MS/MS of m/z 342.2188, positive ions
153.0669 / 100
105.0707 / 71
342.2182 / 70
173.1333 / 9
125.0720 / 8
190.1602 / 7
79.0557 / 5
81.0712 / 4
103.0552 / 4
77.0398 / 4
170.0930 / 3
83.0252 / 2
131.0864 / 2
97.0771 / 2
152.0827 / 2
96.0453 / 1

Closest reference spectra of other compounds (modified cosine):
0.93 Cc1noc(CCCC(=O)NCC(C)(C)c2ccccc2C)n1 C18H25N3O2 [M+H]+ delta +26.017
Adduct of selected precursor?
[M+H]+
Formula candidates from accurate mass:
C17H28FN3O3 (+0.2 ppm), C20H27N3O2 (+3.5 ppm), C14H32ClN3O4 (+9.9 ppm); 28 CHNOPSFCl formulas within 10 ppm
Deduce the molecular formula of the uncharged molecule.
C20H27N3O2
Which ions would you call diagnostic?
77.0398 = phenyl
Structure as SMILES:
Cc1cccc(C2(CNC(=O)CCCc3nc(C)no3)CCCC2)c1
Instrument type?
Bruker timsTOF Pro 2
Energy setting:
stepped 20/40/60 eV
Collision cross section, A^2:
187.2
